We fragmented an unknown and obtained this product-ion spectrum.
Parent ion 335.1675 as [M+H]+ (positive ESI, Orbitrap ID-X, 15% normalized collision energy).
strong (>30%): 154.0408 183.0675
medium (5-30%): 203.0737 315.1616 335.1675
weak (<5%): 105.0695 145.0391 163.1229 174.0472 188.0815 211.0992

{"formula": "C17H20F2N4O", "smiles": "c1cccc(C2N(C(=O)Nc3cnn(C)c3C(F)F)CC2(C)C)c1"}
